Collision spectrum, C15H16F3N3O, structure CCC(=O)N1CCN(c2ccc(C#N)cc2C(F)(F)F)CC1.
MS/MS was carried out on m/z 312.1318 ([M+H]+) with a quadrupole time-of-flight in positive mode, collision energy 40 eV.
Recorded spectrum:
strong (>30%): 193.058 256.106 216.094 236.100 196.087 207.074
medium (5-30%): 187.067 188.064 213.064 169.076 152.031 155.061 144.070 156.056 143.060 179.042
CCS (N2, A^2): 171.5
